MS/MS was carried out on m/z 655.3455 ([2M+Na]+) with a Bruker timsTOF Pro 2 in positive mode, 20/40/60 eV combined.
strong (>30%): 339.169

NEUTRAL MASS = 316.1787
FORMULA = C18H24N2O3
RDBE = 8
